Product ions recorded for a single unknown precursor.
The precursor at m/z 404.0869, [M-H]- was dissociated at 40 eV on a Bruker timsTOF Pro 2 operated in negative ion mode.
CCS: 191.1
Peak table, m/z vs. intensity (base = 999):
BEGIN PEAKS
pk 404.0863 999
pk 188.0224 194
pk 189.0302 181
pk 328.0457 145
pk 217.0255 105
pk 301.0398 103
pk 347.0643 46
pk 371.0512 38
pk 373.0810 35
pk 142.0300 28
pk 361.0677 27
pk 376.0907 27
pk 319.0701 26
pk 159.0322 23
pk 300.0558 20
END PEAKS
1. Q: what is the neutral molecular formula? C19H14F3N3O4
2. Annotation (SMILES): CN(Cc1cccc(C(F)(F)F)c1)C(=O)c1cc(=O)[nH]c2ccc([N+](=O)[O-])cc12
